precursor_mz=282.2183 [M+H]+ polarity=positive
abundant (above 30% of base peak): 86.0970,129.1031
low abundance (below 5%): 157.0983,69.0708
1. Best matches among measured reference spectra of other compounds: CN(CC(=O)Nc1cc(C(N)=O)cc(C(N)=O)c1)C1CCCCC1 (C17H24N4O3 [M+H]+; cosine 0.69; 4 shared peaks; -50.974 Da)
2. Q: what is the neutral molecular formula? C15H27N3O2
3. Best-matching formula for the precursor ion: C15H28N3O2+
4. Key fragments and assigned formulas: 157.0983 C7H13N2O2+, 129.1031 C6H13N2O+, 86.0970 C5H12N+
5. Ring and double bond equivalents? 4
6. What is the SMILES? CC(C)(C)C(NC(N)=O)C(=O)N1CC(C)(C)C1C1CC1
7. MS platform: Bruker timsTOF Pro 2
8. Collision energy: 40 eV
9. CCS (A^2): 166.3
